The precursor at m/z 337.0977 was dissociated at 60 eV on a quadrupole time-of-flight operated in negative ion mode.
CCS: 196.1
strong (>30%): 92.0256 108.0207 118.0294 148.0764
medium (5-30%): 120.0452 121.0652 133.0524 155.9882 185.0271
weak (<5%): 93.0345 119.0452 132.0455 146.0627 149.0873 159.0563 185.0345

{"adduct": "[M-H]-", "formula": "C14H18N4O4S", "fragments": "185.0271 C8H9O3S-; 133.0524 C6H5N4-; 121.0652 C8H9O-; 108.0207 C4H2N3O-; 92.0256 C4H2N3-", "groups": "amide, sulfonamide, benzene ring, pyrazole", "smiles": "CCOc1ccc(S(=O)(=O)Nc2cn(CC)nc2C(N)=O)cc1"}
